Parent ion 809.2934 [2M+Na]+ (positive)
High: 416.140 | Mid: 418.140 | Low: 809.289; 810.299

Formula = C22H23N3O2S
Fragments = 416.140 C22H23N3NaO2S+
Instrument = Bruker timsTOF Pro 2
Collision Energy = 20/40/60 eV combined
Ccs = 285.4
